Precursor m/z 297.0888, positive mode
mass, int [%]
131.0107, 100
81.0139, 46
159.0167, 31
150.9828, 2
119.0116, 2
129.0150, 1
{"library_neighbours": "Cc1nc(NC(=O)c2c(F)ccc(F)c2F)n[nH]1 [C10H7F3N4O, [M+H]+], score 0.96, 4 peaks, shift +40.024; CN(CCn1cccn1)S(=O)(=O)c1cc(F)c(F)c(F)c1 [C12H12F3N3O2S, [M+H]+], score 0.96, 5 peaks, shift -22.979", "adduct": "[M+H]+", "candidate_formulas": "C10H14F2N2O6 (-1.6 ppm), C11H15F3N2O2S (+3.0 ppm), C11H18FO6P (-3.3 ppm), C16H13ClN4 (-4.6 ppm), C6H16ClF3N6S (+5.9 ppm); 47 CHNOPSFCl formulas within 10 ppm", "formula": "C11H15F3N2O2S", "name": "N-(2-aminopentyl)-3,4,5-trifluorobenzene-1-sulfonamide", "smiles": "CCCC(N)CNS(=O)(=O)c1cc(F)c(F)c(F)c1", "instrument": "Bruker timsTOF Pro 2", "collision_energy": "60 eV", "ccs": "166.2"}
